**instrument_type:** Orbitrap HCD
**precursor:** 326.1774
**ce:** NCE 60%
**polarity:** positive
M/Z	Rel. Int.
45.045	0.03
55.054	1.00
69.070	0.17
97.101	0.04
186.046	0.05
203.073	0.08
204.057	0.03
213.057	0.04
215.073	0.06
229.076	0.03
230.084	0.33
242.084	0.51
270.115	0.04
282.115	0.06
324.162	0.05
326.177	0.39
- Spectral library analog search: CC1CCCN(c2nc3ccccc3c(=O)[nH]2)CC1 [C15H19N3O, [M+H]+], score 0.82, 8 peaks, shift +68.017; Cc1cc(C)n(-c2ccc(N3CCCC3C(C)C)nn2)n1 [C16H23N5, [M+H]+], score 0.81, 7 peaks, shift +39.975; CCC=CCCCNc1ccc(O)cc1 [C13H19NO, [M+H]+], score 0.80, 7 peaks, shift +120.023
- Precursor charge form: [M+H]+
- Determine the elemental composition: C18H20FN5
- Product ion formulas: 242.084 C12H9FN5+, 230.084 C11H9FN5+, 55.054 C4H7+
- Functional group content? benzene ring, piperidine, pyrazole, pyrimidine, aryl fluoride
- What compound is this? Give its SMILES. CC1CC(C)CN(c2ncnc3c2cnn3-c2ccc(F)cc2)C1
